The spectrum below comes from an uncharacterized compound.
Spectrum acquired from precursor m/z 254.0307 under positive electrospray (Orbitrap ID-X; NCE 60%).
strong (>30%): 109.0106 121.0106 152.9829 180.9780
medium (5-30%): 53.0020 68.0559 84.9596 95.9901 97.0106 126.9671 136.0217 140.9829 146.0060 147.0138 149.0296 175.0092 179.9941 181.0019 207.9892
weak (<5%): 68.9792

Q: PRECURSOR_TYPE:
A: [M+H]+
Q: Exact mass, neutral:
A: 253.0231
Q: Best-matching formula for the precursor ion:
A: C11H12NO2S2+
Q: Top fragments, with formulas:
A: 180.9780 C8H5OS2+, 179.9941 C8H6NS2+, 109.0106 C6H5S+, 95.9901 C4H2NS+, 53.0020 C3HO+
Q: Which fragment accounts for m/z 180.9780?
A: C8H5OS2+
Q: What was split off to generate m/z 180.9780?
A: C3H7NO
Q: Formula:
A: C11H11NO2S2
Q: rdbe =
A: 7
Q: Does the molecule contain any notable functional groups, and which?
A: ester, thiophene
Q: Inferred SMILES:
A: C(=O)(OCC)c1c(-c2cccs2)csc1N
